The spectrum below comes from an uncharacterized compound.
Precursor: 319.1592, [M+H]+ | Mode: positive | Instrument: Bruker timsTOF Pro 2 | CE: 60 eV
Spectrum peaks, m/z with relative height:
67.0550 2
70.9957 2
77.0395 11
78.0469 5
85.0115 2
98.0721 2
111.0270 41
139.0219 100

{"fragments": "139.0219 C7H7OS+, 111.0270 C6H7S+", "formula": "C16H22N4OS", "groups": "amide, piperidine, thiophene", "smiles": "Cc1nc(C)n(C2CCCN(C(=O)c3cc(C)sc3C)C2)n1", "name": "3-(3,5-dimethyl-1H-1,2,4-triazol-1-yl)-1-(2,5-dimethylthiophene-3-carbonyl)piperidine"}
